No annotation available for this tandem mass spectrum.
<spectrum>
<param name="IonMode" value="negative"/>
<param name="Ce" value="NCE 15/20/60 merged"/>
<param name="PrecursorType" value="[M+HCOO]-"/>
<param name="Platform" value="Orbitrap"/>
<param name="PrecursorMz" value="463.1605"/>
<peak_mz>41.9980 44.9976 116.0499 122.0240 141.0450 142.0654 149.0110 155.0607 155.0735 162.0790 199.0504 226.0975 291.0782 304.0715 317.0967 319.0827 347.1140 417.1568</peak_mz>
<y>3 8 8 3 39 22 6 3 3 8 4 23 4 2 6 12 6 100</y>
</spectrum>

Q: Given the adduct [M+HCOO]-, what is the neutral mass? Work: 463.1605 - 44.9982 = 418.1623 Da.
Formula: C23H22N4O4, -4.3 ppm, RDBE 15 (one of 80 candidates at 5 ppm).
The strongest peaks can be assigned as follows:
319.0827 C17H11N4O3-, loss of C7H12O3
226.0975 C13H12N3O-, loss of C11H11NO5
142.0654 C10H8N-, loss of C14H15N3O6
141.0450 C9H5N2-, loss of C15H18N2O6
116.0499 C8H6N-, loss of C16H17N3O6
The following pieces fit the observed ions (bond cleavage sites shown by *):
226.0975 *n1c(-c2nnc(CCC)o2)cc2ccccc21
116.0499 *c1cc2ccccc2n1*
Best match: c12ccccc1n(CC(=O)Nc1ccc3c(c1)OCCO3)c(-c1nnc(CCC)o1)c2 [C23H22N4O4]
